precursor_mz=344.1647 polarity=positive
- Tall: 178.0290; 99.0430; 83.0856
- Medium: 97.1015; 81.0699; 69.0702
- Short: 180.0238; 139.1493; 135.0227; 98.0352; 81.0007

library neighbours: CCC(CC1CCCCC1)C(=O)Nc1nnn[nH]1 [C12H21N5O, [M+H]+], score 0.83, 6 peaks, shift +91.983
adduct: [M+H]+
candidate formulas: C10H20F3N7O3 (-1.6 ppm), C15H25N3O4S (+2.5 ppm), C18H21F4NO (+4.4 ppm), C11H25N3O9 (-4.8 ppm); 52 CHNOPSFCl formulas within 10 ppm
formula: C15H25N3O4S
rdbe: 5
smiles: CC(C)(C)C1CCC(C(=O)Nc2nc(CS(C)(=O)=O)no2)CC1
instrument: Bruker timsTOF Pro 2
collision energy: 40 eV
ccs: 189.8
